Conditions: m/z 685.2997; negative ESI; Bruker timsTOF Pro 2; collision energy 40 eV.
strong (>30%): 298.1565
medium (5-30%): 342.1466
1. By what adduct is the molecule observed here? [2M-H]-
2. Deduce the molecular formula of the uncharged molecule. C18H21N3O4
3. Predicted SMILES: Cc1cc(C(=O)Nc2cccc(CC(=O)O)c2)n(C2CCOCC2)n1
